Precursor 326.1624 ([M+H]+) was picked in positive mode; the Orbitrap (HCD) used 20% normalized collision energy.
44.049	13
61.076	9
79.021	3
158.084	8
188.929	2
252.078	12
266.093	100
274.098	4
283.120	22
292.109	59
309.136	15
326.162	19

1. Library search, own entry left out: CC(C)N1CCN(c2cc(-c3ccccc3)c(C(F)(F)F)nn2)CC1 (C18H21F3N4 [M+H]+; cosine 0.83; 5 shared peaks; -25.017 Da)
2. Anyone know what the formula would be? C17H19N5O2
3. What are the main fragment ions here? 309.136 C17H17N4O2+, 292.109 C17H14N3O2+, 283.120 C15H15N4O2+, 266.093 C15H12N3O2+, 44.049 C2H6N+
4. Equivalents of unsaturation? 11
5. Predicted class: Organoheterocyclic compounds > Isoquinolines and derivatives > Isoquinoline quinones
6. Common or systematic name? Pixantrone
7. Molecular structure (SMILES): NCCNc1ccc(NCCN)c2c1C(=O)c1ccncc1C2=O
